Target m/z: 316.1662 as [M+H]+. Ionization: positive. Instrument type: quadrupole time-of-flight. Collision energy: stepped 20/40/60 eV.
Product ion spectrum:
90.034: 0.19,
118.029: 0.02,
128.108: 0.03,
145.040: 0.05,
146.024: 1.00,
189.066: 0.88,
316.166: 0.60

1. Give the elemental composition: C17H21N3O3
2. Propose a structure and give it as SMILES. O=c1c2ccccc2nc(N2CCOCC3(CC3)C2)n1CCO
